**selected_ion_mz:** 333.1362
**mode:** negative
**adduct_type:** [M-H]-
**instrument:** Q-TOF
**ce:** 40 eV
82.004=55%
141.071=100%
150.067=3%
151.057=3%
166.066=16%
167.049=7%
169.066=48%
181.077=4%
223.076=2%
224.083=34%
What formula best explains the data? C19H18N4O2. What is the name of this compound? N-[(3,5-dimethyl-1,2-oxazol-4-yl)methyl]-5-[(naphthalen-2-yl)methyl]-1,3,4-oxadiazol-2-amine. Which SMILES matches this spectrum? Cc1noc(C)c1CNc1nnc(Cc2ccc3ccccc3c2)o1.
